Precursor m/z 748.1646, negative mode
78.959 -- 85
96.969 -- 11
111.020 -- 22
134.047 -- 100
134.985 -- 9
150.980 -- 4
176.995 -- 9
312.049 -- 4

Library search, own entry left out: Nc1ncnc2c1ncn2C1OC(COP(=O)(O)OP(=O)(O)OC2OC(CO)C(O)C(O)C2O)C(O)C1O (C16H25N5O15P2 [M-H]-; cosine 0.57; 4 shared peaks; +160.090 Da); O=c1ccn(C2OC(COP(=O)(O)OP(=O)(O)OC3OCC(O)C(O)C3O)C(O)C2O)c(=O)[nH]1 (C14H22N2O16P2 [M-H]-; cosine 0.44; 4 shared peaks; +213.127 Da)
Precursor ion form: [M+HCOO]-
Molecule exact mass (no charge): 703.1673
Formula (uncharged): C25H34N7O13PS
Looking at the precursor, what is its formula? C26H35N7O15PS-
Which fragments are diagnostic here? 134.047 = deprotonated adenine, 96.969 = dihydrogen phosphate, 78.959 = metaphosphate
Write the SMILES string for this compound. n1cnc(N)c2ncn(C3CC(O)C(COP(=O)(OC4C(CO)OC(n5ccc(=O)[nH]c5=O)C4OC)SCOC(=O)OC(C)C)O3)c12
Which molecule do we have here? Inarigivir soproxil
MS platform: Orbitrap ID-X
Which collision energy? NCE 60%
